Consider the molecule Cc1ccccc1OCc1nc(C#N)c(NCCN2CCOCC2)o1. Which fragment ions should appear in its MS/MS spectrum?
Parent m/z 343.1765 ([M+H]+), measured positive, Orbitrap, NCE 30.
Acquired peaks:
over 30%: m/z 100.076 [C5H10NO+] 114.091 [C6H12NO+] 157.097 235.119 [C11H15N4O2+] 236.127
5 to 30%: m/z 87.068 [C4H9NO+] 112.076 [C6H10NO+] 150.066 [C7H8N3O+] 229.097 [C13H13N2O2+] 343.176 [C18H23N4O3+]
up to 5%: m/z 70.065 [C4H8N+] 72.044 [C3H6NO+] 113.083 [C6H11NO+] 121.065 [C8H9O+] 133.065 160.076 [C10H10NO+] 169.097 187.087 [C11H11N2O+] 231.113 [C13H15N2O2+] 316.165 [C17H22N3O3+]
